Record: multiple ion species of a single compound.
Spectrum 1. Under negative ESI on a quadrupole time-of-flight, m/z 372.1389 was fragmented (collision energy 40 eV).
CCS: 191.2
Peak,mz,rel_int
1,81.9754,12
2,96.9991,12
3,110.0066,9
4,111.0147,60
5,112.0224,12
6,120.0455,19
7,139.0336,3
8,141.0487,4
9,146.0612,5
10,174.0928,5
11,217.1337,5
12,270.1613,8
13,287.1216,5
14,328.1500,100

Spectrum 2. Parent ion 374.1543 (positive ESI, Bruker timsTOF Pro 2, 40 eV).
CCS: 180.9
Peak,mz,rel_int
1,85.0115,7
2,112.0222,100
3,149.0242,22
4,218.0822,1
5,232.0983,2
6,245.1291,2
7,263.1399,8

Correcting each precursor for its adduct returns 373.1462 from 372.1389 as [M-H]-; 373.1470 from 374.1543 as [M+H]+.
- Formula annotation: C19H23N3O3S
- Peak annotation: from the [M-H]- precursor, 328.1500 C18H22N3OS-; 120.0455 C7H6NO-; 112.0224 C5H6NS-; 111.0147 C5H5NS-; 96.9991 C4H3NS-
- Proposed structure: s1cnc(C)c1CN(C)CC1CCN(C(=O)c2cccc(C(=O)O)c2)C1
